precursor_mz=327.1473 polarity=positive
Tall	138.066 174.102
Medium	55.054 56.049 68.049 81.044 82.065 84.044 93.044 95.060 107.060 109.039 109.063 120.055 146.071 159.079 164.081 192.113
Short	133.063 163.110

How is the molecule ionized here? [M+H]+. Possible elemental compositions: C12H24FN2O5P (-2.0 ppm), C14H22N4O3S (-3.8 ppm), C12H16F2N8O (-4.6 ppm), C15H28Cl2O3 (-4.7 ppm); 21 CHNOPSFCl formulas within 5 ppm. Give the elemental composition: C14H22N4O3S. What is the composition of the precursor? C14H23N4O3S+. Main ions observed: 174.102 C10H12N3+, 138.066 C6H8N3O+, 82.065 C5H8N+. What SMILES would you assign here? O=S(=O)(C1CCN(c2nccc(CO)n2)CC1)N1CCCC1. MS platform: Orbitrap ID-X. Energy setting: NCE 60.
